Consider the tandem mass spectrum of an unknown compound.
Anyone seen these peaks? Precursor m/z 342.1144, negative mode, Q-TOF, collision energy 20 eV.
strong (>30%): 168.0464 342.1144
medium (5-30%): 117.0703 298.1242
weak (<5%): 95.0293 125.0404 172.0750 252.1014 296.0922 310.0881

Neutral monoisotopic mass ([M-H]-): 342.1144 + 1.0073 = 343.1217 Da
Mass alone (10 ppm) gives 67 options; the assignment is C19H18FNO4, error -0.9 ppm, RDBE 11.
Fragment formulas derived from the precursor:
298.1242 C18H17FNO2-, loss of carbon dioxide (CO2)
168.0464 C8H7FNO2-, loss of C11H10O2
125.0404 C7H6FO-, loss of C12H11NO3
117.0703 C9H9-, loss of C10H8FNO4
95.0293 C6H4F-, loss of C13H13NO4
Proposed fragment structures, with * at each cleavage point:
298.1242 *C1CN(C(=O)c2cc(F)ccc2OC)CC1c1ccccc1
168.0464 *N(*)C(=O)c1cc(F)ccc1OC
125.0404 *c1cc(F)ccc1OC
95.0293 *c1ccc(F)cc1*
The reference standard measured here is rac-(3R,4R)-1-(5-fluoro-2-methoxybenzoyl)-4-phenylpyrrolidine-3-carboxylic acid, C19H18FNO4, COc1ccc(F)cc1C(=O)N1CC(C(=O)O)C(c2ccccc2)C1.
